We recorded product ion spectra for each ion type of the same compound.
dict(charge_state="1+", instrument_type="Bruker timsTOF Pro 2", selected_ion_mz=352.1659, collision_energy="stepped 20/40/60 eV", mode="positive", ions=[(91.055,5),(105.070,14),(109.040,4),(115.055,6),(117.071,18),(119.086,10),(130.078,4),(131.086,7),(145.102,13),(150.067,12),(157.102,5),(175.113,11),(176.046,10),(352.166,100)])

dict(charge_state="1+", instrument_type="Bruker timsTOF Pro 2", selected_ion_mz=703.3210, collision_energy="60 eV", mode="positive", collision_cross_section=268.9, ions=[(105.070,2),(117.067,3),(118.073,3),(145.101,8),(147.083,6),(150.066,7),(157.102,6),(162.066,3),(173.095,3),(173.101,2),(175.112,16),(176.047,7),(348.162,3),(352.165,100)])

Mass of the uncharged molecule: 351.1586 from 352.1659 as [M+H]+, 351.1569 from 703.3210 as [2M+H]+.
Q: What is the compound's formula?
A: C20H21N3O3
Q: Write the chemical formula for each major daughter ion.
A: from the [2M+H]+ precursor, 352.165 C20H22N3O3+, 176.047 C8H6N3O2+, 175.112 C12H15O+, 150.066 C7H8N3O+, 145.101 C11H13+
Q: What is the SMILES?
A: Cc1ccc(C2(C(=O)Nc3cnc4onc(C)c4c3)CCOCC2)cc1
